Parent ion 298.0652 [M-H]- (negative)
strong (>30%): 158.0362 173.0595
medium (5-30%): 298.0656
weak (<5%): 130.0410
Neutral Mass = 299.0728
Formula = C15H13N3O2S
Precursor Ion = C15H12N3O2S-
Fragments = 158.0362 C8H4N3O-; 130.0410 C7H4N3-
Groups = amide; benzene ring; thiophene
Smiles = CC(=O)Nc1ccc(-c2noc(-c3cscc3C)n2)cc1
Instrument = Bruker timsTOF Pro 2
Collision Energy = stepped 20/40/60 eV
Ccs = 200.9
